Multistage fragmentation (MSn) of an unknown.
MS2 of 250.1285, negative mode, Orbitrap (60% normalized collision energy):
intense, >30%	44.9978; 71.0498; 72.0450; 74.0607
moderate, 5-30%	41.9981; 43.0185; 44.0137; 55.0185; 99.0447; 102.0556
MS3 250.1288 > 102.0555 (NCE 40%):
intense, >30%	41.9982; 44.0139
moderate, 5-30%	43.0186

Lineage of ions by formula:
C10H20NO6- -(C6H12O4)-> C4H8NO2-
{"adduct": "[M+HCOO]-", "formula": "C9H19NO4", "smiles": "CC(C)(CO)C(O)C(=O)NCCCO"}
